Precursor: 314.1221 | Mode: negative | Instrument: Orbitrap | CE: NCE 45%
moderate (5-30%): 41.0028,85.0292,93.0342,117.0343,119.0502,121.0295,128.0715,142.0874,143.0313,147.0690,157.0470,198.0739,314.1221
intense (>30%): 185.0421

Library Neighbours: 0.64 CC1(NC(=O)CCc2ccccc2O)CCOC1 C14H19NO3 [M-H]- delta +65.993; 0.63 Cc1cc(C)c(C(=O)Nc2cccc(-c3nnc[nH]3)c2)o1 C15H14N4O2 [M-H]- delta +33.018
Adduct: [M-H]-
Candidate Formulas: C18H21NO2S (+0.2 ppm), C13H24F3NS2 (-2.7 ppm), C15H19F2NO4 (+3.7 ppm), C13H16F3N5O (-4.2 ppm), C13H21F4NOS (+4.4 ppm); 19 CHNOPSFCl formulas within 5 ppm
Formula: C15H19F2NO4
Rdbe: 6
Smiles: O=C(O)CCCN1CCOC(c2ccc(OC(F)F)cc2)C1
